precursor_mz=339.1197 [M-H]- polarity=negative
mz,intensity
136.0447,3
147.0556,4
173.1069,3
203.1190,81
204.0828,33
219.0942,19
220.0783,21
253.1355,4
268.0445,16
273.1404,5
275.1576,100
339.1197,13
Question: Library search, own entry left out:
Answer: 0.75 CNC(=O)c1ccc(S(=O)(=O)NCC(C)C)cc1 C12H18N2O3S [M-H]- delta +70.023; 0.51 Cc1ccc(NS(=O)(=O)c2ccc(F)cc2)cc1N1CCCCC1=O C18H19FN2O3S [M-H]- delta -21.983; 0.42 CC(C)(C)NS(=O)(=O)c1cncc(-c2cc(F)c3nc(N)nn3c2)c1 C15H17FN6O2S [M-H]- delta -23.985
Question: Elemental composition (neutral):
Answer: C16H21FN2O3S
Question: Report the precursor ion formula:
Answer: C16H20FN2O3S-
Question: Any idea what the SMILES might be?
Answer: CC(C)CNS(=O)(=O)c1ccc(C(=O)N2CCC=C(F)C2)cc1
Question: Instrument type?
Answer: Bruker timsTOF Pro 2
Question: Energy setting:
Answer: 40 eV
Question: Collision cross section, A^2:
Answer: 185.2
